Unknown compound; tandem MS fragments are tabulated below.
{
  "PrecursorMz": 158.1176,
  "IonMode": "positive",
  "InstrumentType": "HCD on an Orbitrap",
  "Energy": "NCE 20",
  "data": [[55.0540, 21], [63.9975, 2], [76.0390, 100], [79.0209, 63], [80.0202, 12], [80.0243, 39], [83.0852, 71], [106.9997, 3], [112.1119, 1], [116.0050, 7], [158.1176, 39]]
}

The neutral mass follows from [M+H]+ as 158.1176 - 1.0073 = 157.1103 Da.
C8H15NO2 is the only composition matching at 5 ppm (delta +0.3 ppm, RDBE 2).
Fragments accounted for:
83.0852 C6H11+, loss of glycine (C2H5NO2)
76.0390 C2H6NO2+, loss of C6H10
55.0540 C4H7+, loss of C4H9NO2
Portions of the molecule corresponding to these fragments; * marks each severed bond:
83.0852 *C1CCCCC1
76.0390 *NCC(=O)O
The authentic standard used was N-cyclohexylglycine, C8H15NO2, SMILES O=C(O)CNC1CCCCC1.
